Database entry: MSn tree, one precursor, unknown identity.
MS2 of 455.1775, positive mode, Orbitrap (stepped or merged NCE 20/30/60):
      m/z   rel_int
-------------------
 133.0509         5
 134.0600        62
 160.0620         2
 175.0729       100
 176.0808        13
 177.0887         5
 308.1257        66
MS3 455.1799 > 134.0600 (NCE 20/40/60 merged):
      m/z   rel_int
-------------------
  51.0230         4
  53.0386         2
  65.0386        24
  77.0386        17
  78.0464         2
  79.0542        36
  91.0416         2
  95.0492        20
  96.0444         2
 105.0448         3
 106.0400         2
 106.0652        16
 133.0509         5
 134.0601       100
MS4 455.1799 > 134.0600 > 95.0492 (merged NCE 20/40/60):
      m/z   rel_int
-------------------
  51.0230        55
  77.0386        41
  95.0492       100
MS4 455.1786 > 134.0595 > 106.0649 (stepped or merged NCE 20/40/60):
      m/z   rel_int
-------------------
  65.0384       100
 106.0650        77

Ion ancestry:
C20H23N8O5+ -(C12H15N7O4)-> C8H8NO+ -(C2HN)-> C6H7O+
C20H23N8O5+ -(C12H15N7O4)-> C8H8NO+ -(CO)-> C7H8N+
Anyone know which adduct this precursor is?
[M+H]+
What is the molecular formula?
C20H22N8O5
Annotation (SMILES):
CN(Cc1cnc2nc(N)nc(N)c2n1)c1ccc(C(=O)NC(CCC(=O)O)C(=O)O)cc1
Compound:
methotrexate
